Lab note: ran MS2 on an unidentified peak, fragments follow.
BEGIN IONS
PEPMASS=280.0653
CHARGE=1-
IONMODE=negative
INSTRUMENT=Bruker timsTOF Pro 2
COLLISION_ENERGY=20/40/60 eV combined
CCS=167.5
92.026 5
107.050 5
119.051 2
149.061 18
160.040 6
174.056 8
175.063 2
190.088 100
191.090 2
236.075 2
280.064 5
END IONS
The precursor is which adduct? [M-H]-
If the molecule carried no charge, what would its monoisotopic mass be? 281.0722
Any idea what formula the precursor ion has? C13H14NO4S-
Top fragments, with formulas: 190.088 C11H12NO2-; 174.056 C10H8NO2-; 160.040 C9H6NO2-; 107.050 C7H7O-; 92.026 C6H4O-
Note: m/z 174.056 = C10H8NO2-
Loss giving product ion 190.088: C2H2O2S
Give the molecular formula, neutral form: C13H15NO4S
How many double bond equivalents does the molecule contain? 7
Substructures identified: carboxylic acid, amide, methoxy, thioether, benzene ring
Translate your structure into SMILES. COc1cccc(C(=O)NC2(C(=O)O)CCSC2)c1
